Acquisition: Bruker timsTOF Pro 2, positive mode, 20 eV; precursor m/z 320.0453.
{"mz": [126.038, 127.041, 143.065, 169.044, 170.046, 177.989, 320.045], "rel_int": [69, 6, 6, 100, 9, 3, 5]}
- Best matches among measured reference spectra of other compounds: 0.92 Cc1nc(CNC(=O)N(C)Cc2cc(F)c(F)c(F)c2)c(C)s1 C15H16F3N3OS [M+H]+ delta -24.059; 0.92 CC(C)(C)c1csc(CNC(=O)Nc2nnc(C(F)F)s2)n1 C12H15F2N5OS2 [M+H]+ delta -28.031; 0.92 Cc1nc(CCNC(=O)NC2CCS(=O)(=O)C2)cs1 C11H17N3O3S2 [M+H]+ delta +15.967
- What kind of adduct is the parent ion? [M+H]+
- So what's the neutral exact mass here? 319.0373
- Empirical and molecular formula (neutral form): C10H11F2N5OS2
- Precursor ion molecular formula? C10H12F2N5OS2+
- Fragment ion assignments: 169.044 C7H9N2OS+
- Which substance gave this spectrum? 3-[5-(difluoromethyl)-1,3,4-thiadiazol-2-yl]-1-[1-(4-methyl-1,3-thiazol-2-yl)ethyl]urea
- Identify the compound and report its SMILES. O=C(Nc1nnc(C(F)F)s1)NC(C)c1nc(C)cs1
